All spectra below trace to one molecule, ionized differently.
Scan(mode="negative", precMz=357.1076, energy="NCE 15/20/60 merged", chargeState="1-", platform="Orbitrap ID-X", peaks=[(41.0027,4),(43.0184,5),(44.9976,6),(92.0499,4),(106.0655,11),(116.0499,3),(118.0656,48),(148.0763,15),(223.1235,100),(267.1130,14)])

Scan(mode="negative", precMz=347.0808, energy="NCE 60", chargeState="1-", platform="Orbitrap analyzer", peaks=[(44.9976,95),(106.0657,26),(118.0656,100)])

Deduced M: 312.1094 from 357.1076 as [M+HCOO]-, 312.1114 from 347.0808 as [M+Cl]-.
Question: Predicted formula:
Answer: C17H16N2O4
Question: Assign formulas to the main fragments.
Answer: from the [M+HCOO]- precursor, 267.1130 C16H15N2O2-, 223.1235 C15H15N2-, 148.0763 C9H10NO-, 118.0656 C8H8N-, 106.0655 C7H8N-
Question: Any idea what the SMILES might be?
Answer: O=C(Nc1ccccc1)OCC1CN(c2ccccc2)C(=O)O1
